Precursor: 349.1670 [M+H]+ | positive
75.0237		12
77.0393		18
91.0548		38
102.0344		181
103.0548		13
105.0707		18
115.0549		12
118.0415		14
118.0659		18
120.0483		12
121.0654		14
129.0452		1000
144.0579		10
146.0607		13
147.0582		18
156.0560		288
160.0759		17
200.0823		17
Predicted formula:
C20H20N4O2
Substructure-indicative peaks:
91.0548 = benzyl/tropylium
Inferred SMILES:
c1ccc2ncc(C(=O)N3CCNC(c4ccccc4OC)C3)nc2c1
Instrument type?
Bruker timsTOF Pro 2
Collision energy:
60 eV
CCS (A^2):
188.0
